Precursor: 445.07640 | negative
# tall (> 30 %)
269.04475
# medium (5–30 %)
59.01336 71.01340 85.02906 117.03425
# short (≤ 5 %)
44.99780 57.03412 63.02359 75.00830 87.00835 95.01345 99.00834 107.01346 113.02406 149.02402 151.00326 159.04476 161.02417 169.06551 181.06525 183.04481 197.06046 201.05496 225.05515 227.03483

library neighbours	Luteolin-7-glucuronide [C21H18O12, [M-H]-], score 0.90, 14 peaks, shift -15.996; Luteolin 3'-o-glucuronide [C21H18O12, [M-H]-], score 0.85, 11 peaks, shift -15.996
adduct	[M-H]-
formula	C21H18O11
np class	Shikimates and Phenylpropanoids; Flavonoids
smiles	O=C(O)C1OC(Oc2cc(O)c3c(=O)cc(-c4ccc(O)cc4)oc3c2)C(O)C(O)C1O
name	apigenin-7-O-glucuronide
reported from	Tanacetum parthenium, Scutellaria baicalensis and others
instrument	Orbitrap ID-X
collision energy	NCE 60%
